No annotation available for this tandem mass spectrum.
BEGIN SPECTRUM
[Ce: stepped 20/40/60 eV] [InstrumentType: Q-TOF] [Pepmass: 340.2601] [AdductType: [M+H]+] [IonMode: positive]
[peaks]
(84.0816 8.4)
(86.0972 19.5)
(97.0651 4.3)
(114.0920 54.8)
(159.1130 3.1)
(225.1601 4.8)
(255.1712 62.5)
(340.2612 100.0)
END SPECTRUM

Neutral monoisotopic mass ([M+H]+): 340.2601 - 1.0073 = 339.2528 Da
14 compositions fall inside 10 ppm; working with C18H33N3O3 (+1.9 ppm; RDBE 4).
Assigned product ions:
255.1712 C13H23N2O3+, loss of piperidine (C5H11N)
225.1601 C12H21N2O2+, loss of C6H13NO
114.0920 C6H12NO+, loss of C12H22N2O2
86.0972 C5H12N+, loss of C13H22N2O3
84.0816 C5H10N+, loss of C13H24N2O3; tetrahydropyridinium (piperidine type)
Which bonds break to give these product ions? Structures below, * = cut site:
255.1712 *C1(CNC(=O)C2CN(CC)CCO2)CCOCC1
225.1601 *C(=O)NCC1(N2CCCCC2)CCOCC1
114.0920 *C1CN(CC)CCO1
86.0972 *N1CCCCC1
With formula C18H33N3O3, the structure that explains the spectrum is CCN1CCOC(C(=O)NCC2(N3CCCCC3)CCOCC2)C1.
